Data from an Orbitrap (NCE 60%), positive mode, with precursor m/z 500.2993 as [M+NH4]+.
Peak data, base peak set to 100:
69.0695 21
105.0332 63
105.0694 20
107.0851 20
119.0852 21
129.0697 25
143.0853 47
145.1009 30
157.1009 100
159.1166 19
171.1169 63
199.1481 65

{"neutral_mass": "482.2668", "precursor_ion": "C29H42NO6+", "formula": "C29H38O6", "rdbe": "11", "smiles": "CC(=O)OC1C(OC(=O)c2ccccc2)C2C(C)(C)CC(=O)CC2(C)C23CCC(C)(C2)C(O)CC13"}
